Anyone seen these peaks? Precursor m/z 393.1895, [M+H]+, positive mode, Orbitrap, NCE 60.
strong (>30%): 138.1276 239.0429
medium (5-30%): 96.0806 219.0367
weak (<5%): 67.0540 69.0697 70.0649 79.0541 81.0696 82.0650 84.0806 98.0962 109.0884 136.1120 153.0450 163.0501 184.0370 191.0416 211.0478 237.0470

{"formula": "C20H23F3N4O", "smiles": "O=C(NCC1CCN(C2CC2)CC1)c1cnn(-c2ccccc2)c1C(F)(F)F"}
